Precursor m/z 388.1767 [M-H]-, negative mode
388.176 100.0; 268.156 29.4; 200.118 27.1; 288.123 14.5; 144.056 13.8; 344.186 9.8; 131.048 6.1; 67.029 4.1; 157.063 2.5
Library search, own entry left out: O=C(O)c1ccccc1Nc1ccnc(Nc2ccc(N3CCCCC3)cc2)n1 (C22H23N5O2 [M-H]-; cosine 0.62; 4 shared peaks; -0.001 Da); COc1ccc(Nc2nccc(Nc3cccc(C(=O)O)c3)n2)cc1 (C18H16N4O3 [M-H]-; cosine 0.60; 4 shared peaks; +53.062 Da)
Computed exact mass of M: 389.1852
Which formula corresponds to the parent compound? C22H23N5O2
Major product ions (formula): 344.186 C21H22N5-; 288.123 C17H14N5-; 268.156 C15H18N5-
From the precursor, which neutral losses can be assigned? CO2 (carbon dioxide) to 344.186
Annotated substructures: carboxylic acid; aniline nitrogen; benzene ring; piperidine; pyrimidine
Assigned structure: O=C(O)c1cccc(Nc2ccnc(Nc3ccc(N4CCCCC4)cc3)n2)c1
MS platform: Orbitrap ID-X
Which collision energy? merged NCE 20/30/60
